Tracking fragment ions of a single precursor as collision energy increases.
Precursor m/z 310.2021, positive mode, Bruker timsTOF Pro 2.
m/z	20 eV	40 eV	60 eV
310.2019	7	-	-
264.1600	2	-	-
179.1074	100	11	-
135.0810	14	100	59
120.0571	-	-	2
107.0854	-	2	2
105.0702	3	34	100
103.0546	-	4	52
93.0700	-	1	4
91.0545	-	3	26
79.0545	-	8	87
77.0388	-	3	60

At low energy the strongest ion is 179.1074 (C11H15O2+), but at high energy 105.0702 (C8H9+) outgrows it.
{"adduct": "[M+H]+", "formula": "C17H27NO4", "smiles": "CCOCc1cc(CN2CC(OC)CC2CO)ccc1OC", "name": "[(2S,4S)-1-{[3-(ethoxymethyl)-4-methoxyphenyl]methyl}-4-methoxypyrrolidin-2-yl]methanol"}
